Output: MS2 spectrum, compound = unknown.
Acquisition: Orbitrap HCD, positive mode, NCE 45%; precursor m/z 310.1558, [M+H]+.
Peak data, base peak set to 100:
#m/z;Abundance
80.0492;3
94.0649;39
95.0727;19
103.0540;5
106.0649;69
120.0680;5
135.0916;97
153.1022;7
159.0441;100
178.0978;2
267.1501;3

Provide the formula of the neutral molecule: C18H19N3O2
Report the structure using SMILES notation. Cc1c(C(=O)NCc2cccc(N(C)C)n2)oc2ccccc12
